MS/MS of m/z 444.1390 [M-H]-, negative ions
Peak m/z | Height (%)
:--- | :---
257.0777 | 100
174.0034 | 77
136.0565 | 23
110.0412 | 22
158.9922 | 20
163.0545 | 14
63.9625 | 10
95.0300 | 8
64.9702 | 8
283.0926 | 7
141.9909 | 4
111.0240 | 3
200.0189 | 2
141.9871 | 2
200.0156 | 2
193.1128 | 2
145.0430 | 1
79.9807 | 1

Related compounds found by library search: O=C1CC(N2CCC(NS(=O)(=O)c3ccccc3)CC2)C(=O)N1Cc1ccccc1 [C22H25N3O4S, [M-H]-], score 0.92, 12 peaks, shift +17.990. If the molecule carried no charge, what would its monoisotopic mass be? 445.1472. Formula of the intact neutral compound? C22H24FN3O4S. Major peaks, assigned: 174.0034 C6H5FNO2S-; 163.0545 C5H11N2O2S-; 158.9922 C6H4FO2S-; 95.0300 C6H4F-; 64.9702 HO2S-; 63.9625 O2S-. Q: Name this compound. N-[1-(1-benzyl-2,5-dioxopyrrolidin-3-yl)piperidin-4-yl]-4-fluorobenzene-1-sulfonamide. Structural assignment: O=C1CC(N2CCC(NS(=O)(=O)c3ccc(F)cc3)CC2)C(=O)N1Cc1ccccc1. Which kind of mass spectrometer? Bruker timsTOF Pro 2. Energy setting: 60 eV. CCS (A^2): 204.2.
